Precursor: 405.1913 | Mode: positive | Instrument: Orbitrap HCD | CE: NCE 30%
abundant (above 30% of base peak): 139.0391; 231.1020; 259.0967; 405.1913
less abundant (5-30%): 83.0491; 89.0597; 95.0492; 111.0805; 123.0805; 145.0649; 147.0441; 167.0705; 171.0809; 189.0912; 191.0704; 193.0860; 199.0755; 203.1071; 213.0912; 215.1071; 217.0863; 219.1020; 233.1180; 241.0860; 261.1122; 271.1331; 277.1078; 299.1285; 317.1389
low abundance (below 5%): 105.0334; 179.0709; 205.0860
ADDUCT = [M+H]+
NEUTRAL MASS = 404.1835
PRECURSOR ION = C22H29O7+
FRAGMENTS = 299.1285 C18H19O4+, 277.1078 C15H17O5+, 259.0967 C15H15O4+, 231.1020 C14H15O3+, 217.0863 C13H13O3+, 191.0704 C11H11O3+, 139.0391 C7H7O3+, 111.0805 C7H11O+
FORMULA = C22H28O7
RDBE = 9
CLASS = Organoheterocyclic compounds / Furofurans
NP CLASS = Polyketides > Linear polyketides > Linear polyenes
GROUPS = alcohol, methoxy
SMILES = COc1cc(=O)oc(C=CC=CC=CC2OC3OC(C)C(C)(O)C3(C)C2O)c1C
NAME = Asteltoxin C
